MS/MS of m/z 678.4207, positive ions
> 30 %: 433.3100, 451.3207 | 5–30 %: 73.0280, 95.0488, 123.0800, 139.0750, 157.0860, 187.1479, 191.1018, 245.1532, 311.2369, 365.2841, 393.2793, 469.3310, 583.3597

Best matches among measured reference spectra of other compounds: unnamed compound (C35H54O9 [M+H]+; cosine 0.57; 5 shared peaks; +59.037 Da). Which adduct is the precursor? [M+NH4]+. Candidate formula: C37H56O10. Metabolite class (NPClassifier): Terpenoids; Triterpenoids; Cycloartane triterpenoids. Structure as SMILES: CC(=O)OC1CC23CC24CCC(OC2OCC(O)C(O)C2O)C(C)(C)C4CCC3C2(C)CC3OC4(CC(C)C3C12C)OCC1(C)OC14. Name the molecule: 26-Deoxyactein. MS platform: Orbitrap ID-X. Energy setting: NCE 20%.
